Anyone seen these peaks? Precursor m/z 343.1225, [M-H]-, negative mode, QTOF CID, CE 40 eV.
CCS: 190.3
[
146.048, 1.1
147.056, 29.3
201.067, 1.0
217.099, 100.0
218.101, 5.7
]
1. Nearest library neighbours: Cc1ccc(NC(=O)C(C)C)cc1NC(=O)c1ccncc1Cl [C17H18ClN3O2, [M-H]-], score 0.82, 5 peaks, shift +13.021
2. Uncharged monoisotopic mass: 344.1292
3. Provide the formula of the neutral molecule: C19H21ClN2O2
4. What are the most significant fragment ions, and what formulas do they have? 217.099 C12H13N2O2-, 147.056 C8H7N2O-
5. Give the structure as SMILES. Cc1ccc(NC(=O)C(C)C)cc1NC(=O)c1cccc(C)c1Cl
